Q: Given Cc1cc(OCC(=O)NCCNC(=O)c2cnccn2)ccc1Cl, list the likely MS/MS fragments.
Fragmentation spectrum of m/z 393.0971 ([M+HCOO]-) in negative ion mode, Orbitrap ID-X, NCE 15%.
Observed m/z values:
strong (>30%): 347.091 [C16H16ClN4O3-]
medium (5-30%): 44.998 289.085 137.035 123.019 [C5H3N2O2-]
weak (<5%): 319.095 [C15H16ClN4O2-] 267.053
